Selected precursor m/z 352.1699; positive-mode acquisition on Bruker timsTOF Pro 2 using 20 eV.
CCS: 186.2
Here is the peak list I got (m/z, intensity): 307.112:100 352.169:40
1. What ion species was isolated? [M+H]+
2. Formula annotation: C17H25N3O3S
3. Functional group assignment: amide, tertiary amine, morpholine, thiophene
4. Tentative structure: CN(C)CC1COC2(CCCC2)CN1C(=O)c1ccc(C(N)=O)s1
5. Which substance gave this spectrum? 5-{8-[(dimethylamino)methyl]-6-oxa-9-azaspiro[4.5]decane-9-carbonyl}thiophene-2-carboxamide
